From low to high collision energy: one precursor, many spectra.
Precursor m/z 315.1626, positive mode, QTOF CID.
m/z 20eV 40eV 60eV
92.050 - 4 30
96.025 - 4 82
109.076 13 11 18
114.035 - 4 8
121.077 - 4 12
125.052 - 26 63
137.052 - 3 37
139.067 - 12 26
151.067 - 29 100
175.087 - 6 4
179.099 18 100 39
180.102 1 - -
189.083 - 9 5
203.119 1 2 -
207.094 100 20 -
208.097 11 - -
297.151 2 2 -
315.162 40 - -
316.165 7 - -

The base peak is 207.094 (C11H12FN2O+) when the collision energy is low and 151.067 (C8H8FN2+) when it is high.
Question: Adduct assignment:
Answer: [M+H]+
Question: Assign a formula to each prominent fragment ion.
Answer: 207.094 C11H12FN2O+; 179.099 C10H12FN2+; 151.067 C8H8FN2+; 139.067 C7H8FN2+; 137.052 C7H6FN2+; 125.052 C6H6FN2+; 121.077 C7H9N2+; 109.076 C6H9N2+
Question: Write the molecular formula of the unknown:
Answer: C17H19FN4O
Question: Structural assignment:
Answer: Cc1ccc(NC(=O)C2CCCN(c3ccc(F)cn3)C2)nc1
